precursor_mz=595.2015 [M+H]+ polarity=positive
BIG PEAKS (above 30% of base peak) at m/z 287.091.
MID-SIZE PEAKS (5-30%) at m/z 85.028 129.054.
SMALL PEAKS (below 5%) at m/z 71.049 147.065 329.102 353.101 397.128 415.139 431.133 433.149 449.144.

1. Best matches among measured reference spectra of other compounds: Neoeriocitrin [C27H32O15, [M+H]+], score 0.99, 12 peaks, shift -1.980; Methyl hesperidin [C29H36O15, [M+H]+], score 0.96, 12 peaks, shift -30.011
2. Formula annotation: C28H34O14
3. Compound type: Flavonoids
4. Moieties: ketone, phenol, alcohol, methoxy, glycoside, benzene ring
5. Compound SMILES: COc1ccc(C2CC(=O)c3c(O)cc(OC4OC(CO)C(O)C(O)C4OC4OC(C)C(O)C(O)C4O)cc3O2)cc1
6. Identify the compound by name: Poncirin
7. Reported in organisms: Citrus maxima, Citrus trifoliata, among others
8. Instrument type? Orbitrap ID-X
9. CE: 15% (normalized)
